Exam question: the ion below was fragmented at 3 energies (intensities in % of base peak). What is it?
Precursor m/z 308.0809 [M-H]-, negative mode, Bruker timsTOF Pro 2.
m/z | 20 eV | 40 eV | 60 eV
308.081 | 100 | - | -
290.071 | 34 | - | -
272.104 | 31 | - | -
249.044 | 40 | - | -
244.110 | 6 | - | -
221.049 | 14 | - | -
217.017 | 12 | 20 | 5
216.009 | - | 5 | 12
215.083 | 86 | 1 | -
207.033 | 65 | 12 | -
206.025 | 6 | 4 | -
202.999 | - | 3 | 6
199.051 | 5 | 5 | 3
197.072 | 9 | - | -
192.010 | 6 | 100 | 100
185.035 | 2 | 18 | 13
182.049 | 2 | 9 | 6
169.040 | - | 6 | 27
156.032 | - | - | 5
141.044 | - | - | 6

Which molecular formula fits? C14H16ClN3O3. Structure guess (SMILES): CNC(=O)C(O)CNc1c(Cl)cnc2ccc(OC)cc12.
